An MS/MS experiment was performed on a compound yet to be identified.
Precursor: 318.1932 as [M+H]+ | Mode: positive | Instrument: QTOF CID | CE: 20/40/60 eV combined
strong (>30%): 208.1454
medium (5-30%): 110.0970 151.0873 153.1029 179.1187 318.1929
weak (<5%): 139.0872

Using [M+H]+, the arithmetic 318.1932 - 1.0073 gives 317.1859 Da for M.
10 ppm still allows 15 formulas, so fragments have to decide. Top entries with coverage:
C13H24FN5O3 -1.2 ppm, 100%
C16H23N5O2 +2.4 ppm, 100%
C14H28N3O3P -2.9 ppm, 100%
C13H27N5O2S -8.3 ppm, 100%
Candidate C16H23N5O2 preferred (+2.4 ppm, RDBE 8); candidates such as C13H24FN5O3 achieve the same coverage only with more heteroatom kinds.
Main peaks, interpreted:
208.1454 C11H18N3O+, loss of C5H6N2O
179.1187 C10H15N2O+, loss of C6H9N3O
153.1029 C8H13N2O+, loss of C8H11N3O
151.0873 C8H11N2O+, loss of C8H13N3O
139.0872 C7H11N2O+, loss of C9H13N3O
110.0970 C7H12N+, loss of C9H12N4O2
The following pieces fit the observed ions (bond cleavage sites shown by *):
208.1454 *CN1CCCC(c2nnc(CC)o2)C1C
179.1187 *CCCC(c1nnc(CC)o1)C(*)C
110.0970 *CN1CCCC(*)C1C
This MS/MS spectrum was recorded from CCc1nnc(C2CCCN(Cc3nc(C4CC4)no3)C2C)o1, which has the formula C16H23N5O2.
